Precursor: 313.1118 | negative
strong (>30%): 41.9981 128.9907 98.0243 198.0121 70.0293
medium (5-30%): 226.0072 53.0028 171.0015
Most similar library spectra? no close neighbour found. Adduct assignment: [M-H]-. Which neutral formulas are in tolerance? C10H21Cl2FN6 (+0.6 ppm), C11H18F4N4S (+0.8 ppm), C18H19ClN2O (+1.5 ppm), C15H20ClFN2O2 (-2.1 ppm), C8H17ClF2N8O (+2.8 ppm); 22 CHNOPSFCl formulas within 5 ppm. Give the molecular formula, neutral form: C15H20ClFN2O2. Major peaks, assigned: 226.0072 C10H6ClFNO2-; 171.0015 C8H5ClFO-; 128.9907 C6H3ClF-; 98.0243 C4H4NO2-; 70.0293 C3H4NO-; 53.0028 C3HO-; 41.9981 CNO-. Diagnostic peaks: 41.9981 = cyanate. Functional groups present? amide, alcohol, tertiary amine, benzene ring, piperidine, aryl fluoride, aryl chloride. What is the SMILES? C1CCN(CC(CO)NC(=O)c2cc(F)cc(Cl)c2)CC1. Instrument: Orbitrap ID-X. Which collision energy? 45% (normalized).
